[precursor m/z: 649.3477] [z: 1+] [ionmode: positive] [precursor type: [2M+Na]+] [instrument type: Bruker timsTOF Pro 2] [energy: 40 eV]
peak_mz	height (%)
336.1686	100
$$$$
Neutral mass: 313.1790
Which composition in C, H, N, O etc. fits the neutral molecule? C18H23N3O2
Elemental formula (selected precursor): C36H46N6NaO4+
Main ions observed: 336.1686 C18H23N3NaO2+
